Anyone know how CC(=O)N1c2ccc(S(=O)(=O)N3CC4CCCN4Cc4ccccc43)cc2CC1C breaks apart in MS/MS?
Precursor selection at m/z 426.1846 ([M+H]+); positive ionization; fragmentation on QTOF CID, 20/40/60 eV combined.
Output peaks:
426.186   1.00 (C23H28N3O3S+)
187.124   0.22 (C12H15N2+)
118.066   0.14 (C8H8N+)
145.077   0.11 (C9H9N2+)
143.074   0.09 (C10H9N+)
173.108   0.07 (C11H13N2+)
130.066   0.06 (C9H8N+)
120.082   0.06 (C8H10N+)
117.058   0.05 (C8H7N+)
174.094   0.05
159.092   0.04 (C10H11N2+)
148.076   0.04 (C9H10NO+)
131.064   0.03 (C5H11N2S+)
146.088   0.03
91.055   0.02 (C7H7+)
CCS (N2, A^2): 202.6
